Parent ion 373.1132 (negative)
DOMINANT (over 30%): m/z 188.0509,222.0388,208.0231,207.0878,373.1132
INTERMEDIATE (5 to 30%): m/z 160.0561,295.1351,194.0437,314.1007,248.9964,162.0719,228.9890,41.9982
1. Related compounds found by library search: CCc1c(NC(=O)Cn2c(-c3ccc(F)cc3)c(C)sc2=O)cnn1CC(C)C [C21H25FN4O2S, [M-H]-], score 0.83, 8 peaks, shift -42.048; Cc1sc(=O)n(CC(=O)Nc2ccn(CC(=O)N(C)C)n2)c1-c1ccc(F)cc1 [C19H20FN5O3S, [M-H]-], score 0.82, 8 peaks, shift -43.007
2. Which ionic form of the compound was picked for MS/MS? [M-H]-
3. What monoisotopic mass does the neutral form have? 374.1213
4. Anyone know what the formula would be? C18H19FN4O2S
5. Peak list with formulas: 194.0437 C10H9FNS-, 41.9982 CNO-
6. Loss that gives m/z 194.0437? C8H9N3O2
7. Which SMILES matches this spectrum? CCc1nn(C)cc1NC(=O)Cn1c(-c2ccc(F)cc2)c(C)sc1=O
8. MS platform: Orbitrap ID-X
9. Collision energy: NCE 30%
